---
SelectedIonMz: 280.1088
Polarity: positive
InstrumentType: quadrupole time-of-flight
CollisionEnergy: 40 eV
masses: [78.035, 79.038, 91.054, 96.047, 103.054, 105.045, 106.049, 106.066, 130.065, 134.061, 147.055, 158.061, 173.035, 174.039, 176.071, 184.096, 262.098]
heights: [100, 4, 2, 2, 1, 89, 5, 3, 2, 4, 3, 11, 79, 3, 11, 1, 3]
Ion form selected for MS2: [M+H]+
What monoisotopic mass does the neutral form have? 279.1008
What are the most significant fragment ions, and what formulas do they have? 173.035 C9H5N2O2+; 134.061 C8H8NO+; 106.066 C7H8N+
m/z 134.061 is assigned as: C8H8NO+
Which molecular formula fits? C16H13N3O2
Compute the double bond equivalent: 12
Give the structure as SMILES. Cc1ccccc1NC(=O)c1cnc2ccccn2c1=O
Name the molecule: N-(2-methylphenyl)-4-oxo-4H-pyrido[1,2-a]pyrimidine-3-carboxamide
